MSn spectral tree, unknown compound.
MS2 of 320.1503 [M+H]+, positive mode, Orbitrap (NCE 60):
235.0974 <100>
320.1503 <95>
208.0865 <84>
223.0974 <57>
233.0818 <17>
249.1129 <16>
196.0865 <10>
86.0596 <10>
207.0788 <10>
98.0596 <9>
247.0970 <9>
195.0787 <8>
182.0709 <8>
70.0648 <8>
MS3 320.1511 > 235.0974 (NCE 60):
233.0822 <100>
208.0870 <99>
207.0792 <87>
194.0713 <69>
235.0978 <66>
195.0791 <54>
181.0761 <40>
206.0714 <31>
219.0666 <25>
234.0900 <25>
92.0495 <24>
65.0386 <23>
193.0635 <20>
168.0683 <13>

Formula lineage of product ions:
C18H18N5O+ -(C4H7NO)-> C14H11N4+
{"formula": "C18H17N5O", "smiles": "c1c(C)c(C#N)c2nc3ccccc3n2c1N=CN1CCOCC1"}
